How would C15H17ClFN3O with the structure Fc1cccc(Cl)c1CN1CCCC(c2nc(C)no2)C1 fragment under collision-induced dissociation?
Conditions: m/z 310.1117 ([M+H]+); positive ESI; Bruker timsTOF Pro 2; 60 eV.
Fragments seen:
143.0064 ; intensité 1.00 C7H5ClF+
107.0294 ; intensité 0.24 C7H4F+
108.0370 ; intensité 0.15 C7H5F+
116.9905 ; intensité 0.08
83.0283 ; intensité 0.06
CCS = 168.6
